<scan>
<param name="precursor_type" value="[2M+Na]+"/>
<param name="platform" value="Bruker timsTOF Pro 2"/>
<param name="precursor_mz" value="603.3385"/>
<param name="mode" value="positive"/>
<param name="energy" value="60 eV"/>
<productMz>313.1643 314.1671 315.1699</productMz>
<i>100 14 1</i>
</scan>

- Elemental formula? C15H22N4O2
- Assign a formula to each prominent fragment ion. 313.1643 C15H22N4NaO2+
